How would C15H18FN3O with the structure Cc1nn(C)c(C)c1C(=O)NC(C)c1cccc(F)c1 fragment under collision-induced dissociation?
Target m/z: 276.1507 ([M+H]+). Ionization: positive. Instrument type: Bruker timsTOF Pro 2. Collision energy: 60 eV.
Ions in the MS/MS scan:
-----
(70.065, 0.07)
(77.039, 0.98) "C6H5+"
(95.030, 0.06) "C6H4F+"
(95.061, 0.08)
(97.045, 0.08) "C6H6F+"
(101.039, 0.06) "C8H5+"
(102.047, 0.07)
(103.055, 1.00) "C8H7+"
(111.092, 0.36) "C6H11N2+"
(122.048, 0.05) "C6H6N2O+"
(123.060, 0.12) "C8H8F+"
(137.071, 0.44) "C7H9N2O+"
-----
